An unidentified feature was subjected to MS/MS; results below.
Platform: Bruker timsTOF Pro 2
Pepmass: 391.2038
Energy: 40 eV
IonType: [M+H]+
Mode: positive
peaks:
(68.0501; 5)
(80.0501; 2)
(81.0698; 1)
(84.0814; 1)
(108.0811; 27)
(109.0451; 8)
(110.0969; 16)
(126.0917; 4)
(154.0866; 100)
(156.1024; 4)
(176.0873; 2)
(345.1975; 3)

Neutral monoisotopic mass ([M+H]+): 391.2038 - 1.0073 = 390.1965 Da
Of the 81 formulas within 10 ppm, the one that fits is C21H27FN2O4 (+2.7 ppm, RDBE 9).
What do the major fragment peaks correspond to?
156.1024 C8H14NO2+, loss of C13H14FNO2
154.0866 C8H12NO2+, loss of C13H16FNO2
126.0917 C7H12NO+, loss of C14H16FNO3
110.0969 C7H12N+, loss of C14H16FNO4
109.0451 C7H6F+, loss of C14H22N2O4; fluorobenzyl
108.0811 C7H10N+, loss of C14H18FNO4
68.0501 C4H6N+, loss of C17H22FNO4
Possible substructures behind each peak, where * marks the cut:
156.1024 *C1CCC(C(=O)O)N1C1CC1
154.0866 *C1CCC(C(=O)O)N1C1CC1
110.0969 *C1CCC(*)N1C1CC1
109.0451 *Cc1ccc(F)cc1
Result: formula C21H27FN2O4, SMILES O=C(O)C1CCC(C(=O)N2CCC(OCc3ccc(F)cc3)CC2)N1C1CC1
